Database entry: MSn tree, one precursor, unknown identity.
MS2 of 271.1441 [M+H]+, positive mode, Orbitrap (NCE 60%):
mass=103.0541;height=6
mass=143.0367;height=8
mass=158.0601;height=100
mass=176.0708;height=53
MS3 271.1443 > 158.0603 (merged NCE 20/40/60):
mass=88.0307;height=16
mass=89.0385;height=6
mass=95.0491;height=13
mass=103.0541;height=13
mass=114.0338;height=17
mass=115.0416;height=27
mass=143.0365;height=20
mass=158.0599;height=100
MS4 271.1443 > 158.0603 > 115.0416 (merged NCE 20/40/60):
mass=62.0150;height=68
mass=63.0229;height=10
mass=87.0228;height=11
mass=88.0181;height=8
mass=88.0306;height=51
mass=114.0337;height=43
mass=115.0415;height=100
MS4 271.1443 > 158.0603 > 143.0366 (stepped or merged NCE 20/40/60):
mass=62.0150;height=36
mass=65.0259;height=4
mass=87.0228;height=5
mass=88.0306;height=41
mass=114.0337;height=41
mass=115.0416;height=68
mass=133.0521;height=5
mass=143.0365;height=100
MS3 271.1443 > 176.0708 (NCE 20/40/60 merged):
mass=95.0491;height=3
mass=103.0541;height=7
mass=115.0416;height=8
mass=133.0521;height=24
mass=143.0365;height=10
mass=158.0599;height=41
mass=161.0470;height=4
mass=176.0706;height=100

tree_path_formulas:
C16H19N2O2+ -(C6H11NO)-> C10H8NO+ -(C2H3O)-> C8H5N+
C16H19N2O2+ -(C6H11NO)-> C10H8NO+ -(CH3)-> C9H5NO+
1. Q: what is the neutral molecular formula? C16H18N2O2
2. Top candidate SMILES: COc1ccc2nc(C(=O)N3CCCCC3)ccc2c1
